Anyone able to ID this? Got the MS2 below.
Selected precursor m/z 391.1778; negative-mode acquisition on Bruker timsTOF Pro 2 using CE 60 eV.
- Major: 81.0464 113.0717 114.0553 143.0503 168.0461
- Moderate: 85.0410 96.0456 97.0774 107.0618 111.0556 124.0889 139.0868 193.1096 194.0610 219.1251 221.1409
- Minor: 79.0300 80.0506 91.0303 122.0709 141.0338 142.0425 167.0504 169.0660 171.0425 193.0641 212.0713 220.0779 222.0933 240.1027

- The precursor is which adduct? [M-H]-
- So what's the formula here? C22H24N4O3
- Output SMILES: CC(NC(=O)C1CCCN1C(=O)c1ccc2ccccc2c1O)c1cnn(C)c1
